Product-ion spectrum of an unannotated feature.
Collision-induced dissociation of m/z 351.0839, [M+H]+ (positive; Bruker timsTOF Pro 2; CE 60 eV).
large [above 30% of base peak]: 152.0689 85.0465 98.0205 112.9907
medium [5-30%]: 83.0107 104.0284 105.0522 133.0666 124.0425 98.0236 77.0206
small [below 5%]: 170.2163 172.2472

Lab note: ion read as [M+H]+, so M = 351.0839 - 1.0073 = 350.0766 Da.
Of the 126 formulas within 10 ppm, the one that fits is C13H14ClF3N4O2 (+2.5 ppm, RDBE 7).
Fragment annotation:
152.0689 C6H9F3N+, loss of C7H6ClN3O2
105.0522 C5H7F2+, loss of C8H8ClFN4O2
98.0205 C2H3F3N+, loss of C11H12ClN3O2
83.0107 C2H2F3+, loss of C11H13ClN4O2
77.0206 C3H3F2+, loss of C10H12ClFN4O2
Annotation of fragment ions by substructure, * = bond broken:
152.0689 *C1CCC(C(F)(F)F)N(*)C1
83.0107 *C(*)C(F)(F)F
The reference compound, CC(=O)N1CC(NC(=O)c2ncncc2Cl)CCC1C(F)(F)F, has the formula C13H14ClF3N4O2.
